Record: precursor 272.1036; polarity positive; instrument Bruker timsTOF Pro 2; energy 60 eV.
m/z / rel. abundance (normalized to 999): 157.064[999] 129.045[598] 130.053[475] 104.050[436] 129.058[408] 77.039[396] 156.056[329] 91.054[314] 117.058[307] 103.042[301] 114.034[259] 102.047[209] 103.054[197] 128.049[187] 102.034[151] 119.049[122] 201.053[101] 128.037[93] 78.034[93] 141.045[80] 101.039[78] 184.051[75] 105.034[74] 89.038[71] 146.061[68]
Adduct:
[M+H]+
Determine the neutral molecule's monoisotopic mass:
271.0957
Q: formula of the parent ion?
C14H14N3O3+
Identify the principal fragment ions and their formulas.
184.051 C10H6N3O+; 156.056 C9H6N3+; 141.045 C9H5N2+
Write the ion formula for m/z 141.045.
C9H5N2+
Which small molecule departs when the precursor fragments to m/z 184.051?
C4H8O2
Based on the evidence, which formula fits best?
C14H13N3O3
What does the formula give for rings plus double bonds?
10
Substructures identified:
carboxylic acid; pyridine; furan; pyrazole
SMILES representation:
CC(C)n1ncc2c(C(=O)O)cc(-c3ccco3)nc21
